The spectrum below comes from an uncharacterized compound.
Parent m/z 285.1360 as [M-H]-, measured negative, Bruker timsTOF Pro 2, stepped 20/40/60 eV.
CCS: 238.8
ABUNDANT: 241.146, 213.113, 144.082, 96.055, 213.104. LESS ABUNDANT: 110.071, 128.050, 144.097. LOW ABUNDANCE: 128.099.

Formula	C15H18N4O2
Groups	carboxylic acid; tertiary amine; benzene ring
Smiles	CCn1ncnc1CN1Cc2ccccc2C(C(=O)O)C1
